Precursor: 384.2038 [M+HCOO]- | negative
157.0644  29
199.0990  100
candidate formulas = C19H33NS2 (+0.5 ppm), C19H25N5O (-0.9 ppm), C18H30ClN3O (-6.3 ppm); 20 CHNOPSFCl formulas within 10 ppm
formula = C19H25N5O
fragments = 199.0990 C11H11N4-
smiles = CC1(CNC(=O)N2CCn3c(nnc3-c3ccccc3)C2)CCCC1
instrument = Bruker timsTOF Pro 2
collision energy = 40 eV
ccs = 197.3
